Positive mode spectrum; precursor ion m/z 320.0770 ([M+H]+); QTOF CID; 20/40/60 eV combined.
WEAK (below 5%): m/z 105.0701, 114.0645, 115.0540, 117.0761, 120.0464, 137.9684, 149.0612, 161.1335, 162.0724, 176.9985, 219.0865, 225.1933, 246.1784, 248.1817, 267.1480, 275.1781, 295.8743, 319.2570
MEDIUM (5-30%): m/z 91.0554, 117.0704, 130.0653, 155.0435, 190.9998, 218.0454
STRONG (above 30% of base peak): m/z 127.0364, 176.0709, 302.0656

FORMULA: C13H15F2NO4S
PRECURSOR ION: C13H16F2NO4S+
NAME: rac-(1R,3S)-3-(2,3-difluoro-4-methylbenzenesulfonamido)cyclopentane-1-carboxylic acid
SMILES: Cc1ccc(S(=O)(=O)NC2CCC(C(=O)O)C2)c(F)c1F
